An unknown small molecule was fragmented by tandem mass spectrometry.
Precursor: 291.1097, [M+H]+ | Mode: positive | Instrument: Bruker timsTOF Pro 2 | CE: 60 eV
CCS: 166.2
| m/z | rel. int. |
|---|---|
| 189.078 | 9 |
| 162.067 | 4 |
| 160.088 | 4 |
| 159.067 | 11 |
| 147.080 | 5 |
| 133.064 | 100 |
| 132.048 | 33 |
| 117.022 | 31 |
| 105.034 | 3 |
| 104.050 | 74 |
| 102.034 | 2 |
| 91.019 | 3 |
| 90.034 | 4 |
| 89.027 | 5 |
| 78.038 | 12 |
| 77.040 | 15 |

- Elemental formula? C13H14N4O4
- Which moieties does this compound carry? carboxylic acid; amide; benzene ring; morpholine
- Enter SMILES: c12ccc(C(=O)N3CCOC(C(=O)O)C3)cc1nnn2C
